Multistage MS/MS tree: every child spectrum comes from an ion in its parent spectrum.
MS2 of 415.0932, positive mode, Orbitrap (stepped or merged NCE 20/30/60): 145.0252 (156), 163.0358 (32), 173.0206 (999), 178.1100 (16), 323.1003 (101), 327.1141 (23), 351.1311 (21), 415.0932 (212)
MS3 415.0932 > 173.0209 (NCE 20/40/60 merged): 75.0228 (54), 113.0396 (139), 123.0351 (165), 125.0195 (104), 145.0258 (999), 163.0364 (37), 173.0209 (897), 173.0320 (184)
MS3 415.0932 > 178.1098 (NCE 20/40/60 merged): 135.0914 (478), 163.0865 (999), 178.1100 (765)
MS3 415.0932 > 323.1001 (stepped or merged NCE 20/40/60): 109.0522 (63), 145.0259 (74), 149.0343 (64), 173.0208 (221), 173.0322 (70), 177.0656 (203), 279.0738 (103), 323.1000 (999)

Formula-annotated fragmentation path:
C18H18F3N2O4S+ -(C10H14N2O3S)-> C8H4F3O+
C18H18F3N2O4S+ -(C8H4F3O3S)-> C10H14N2O+
C18H18F3N2O4S+ -(C2H4O2S)-> C16H14F3N2O2+
Precursor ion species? [M+H]+. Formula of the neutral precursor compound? C18H17F3N2O4S. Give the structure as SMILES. COc1ccc(N2CCCS2(=O)=O)cc1NC(=O)c1cccc(C(F)(F)F)c1.
